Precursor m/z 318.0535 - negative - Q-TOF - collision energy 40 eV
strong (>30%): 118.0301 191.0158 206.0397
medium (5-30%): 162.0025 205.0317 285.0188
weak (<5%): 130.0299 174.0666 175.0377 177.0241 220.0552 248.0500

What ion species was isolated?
[M-H]-
Mass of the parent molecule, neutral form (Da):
319.0602
Top-ranked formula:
C12H12F3N3O2S
What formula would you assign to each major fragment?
285.0188 C11H6F3N3OS-, 206.0397 C9H8N3OS-, 174.0666 C9H8N3O-
What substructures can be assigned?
alcohol, methoxy, thioether, benzene ring, trifluoromethyl
Can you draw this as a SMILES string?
COc1ccc(-c2nnc(SCC(O)C(F)(F)F)[nH]2)cc1
